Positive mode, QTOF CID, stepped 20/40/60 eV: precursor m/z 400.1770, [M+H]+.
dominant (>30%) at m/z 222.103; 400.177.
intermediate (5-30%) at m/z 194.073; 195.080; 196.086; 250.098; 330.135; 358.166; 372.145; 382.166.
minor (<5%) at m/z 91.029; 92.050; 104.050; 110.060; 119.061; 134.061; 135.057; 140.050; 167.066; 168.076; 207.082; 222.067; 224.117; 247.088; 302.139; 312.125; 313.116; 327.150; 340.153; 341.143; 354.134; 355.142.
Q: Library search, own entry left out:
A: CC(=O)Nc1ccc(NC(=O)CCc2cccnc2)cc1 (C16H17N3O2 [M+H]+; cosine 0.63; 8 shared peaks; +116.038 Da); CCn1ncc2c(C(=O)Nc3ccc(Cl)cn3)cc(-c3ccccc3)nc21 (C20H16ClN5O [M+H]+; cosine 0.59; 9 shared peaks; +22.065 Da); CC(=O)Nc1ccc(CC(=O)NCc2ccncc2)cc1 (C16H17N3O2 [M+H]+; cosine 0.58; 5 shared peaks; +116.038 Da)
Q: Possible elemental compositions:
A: C23H21N5O2 (+0.5 ppm), C20H22FN5O3 (-2.4 ppm), C14H28Cl2FN7O (-4.8 ppm); 91 CHNOPSFCl formulas within 10 ppm
Q: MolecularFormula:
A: C23H21N5O2
Q: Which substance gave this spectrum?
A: N-(3-acetamidophenyl)-1-ethyl-6-phenyl-1H-pyrazolo[3,4-b]pyridine-4-carboxamide
Q: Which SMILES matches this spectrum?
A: CCn1ncc2c(C(=O)Nc3cccc(NC(C)=O)c3)cc(-c3ccccc3)nc21
